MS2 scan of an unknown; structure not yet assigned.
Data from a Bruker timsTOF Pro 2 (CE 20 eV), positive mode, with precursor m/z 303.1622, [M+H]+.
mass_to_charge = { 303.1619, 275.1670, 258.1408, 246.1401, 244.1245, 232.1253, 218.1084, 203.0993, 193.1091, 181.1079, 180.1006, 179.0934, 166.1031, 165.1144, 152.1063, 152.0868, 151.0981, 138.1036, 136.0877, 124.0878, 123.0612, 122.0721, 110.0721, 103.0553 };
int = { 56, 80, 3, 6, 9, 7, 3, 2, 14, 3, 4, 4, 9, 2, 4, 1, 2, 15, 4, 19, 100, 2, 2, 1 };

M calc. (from [M+H]+): 303.1622 - 1.0073 = 302.1549 Da
Q: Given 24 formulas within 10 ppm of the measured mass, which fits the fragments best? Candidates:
C13H20F2N4O2 -1.7 ppm, 92%
C16H19FN4O +2.1 ppm, 100%
C15H23FO5 +6.5 ppm, 69%
C9H16F2N10 +7.2 ppm, 66%
C11H22N6O2S +8.0 ppm, 64%
Looks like C16H19FN4O is the answer: fragments fit, +2.1 ppm, RDBE 9.
Fragment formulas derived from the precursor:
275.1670 C15H20FN4+, loss of carbon monoxide (CO)
246.1401 C14H17FN3+, loss of C2H3NO
244.1245 C14H15FN3+, loss of C2H5NO
193.1091 C9H13N4O+, loss of C7H7F
179.0934 C8H11N4O+, loss of C8H9F
166.1031 C10H13FN+, loss of C6H7N3O
123.0612 C8H8F+, loss of C8H12N4O
Substructure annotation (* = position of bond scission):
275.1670 *CN(CCN(*)c1cnn(C)c1)Cc1cc(F)ccc1C
193.1091 *CN1CCN(c2cnn(C)c2)C(=O)C1
179.0934 *N1CCN(c2cnn(C)c2)C(=O)C1
123.0612 *Cc1cc(F)ccc1C
Verdict: Cc1ccc(F)cc1CN1CCN(c2cnn(C)c2)C(=O)C1 (formula C16H19FN4O).
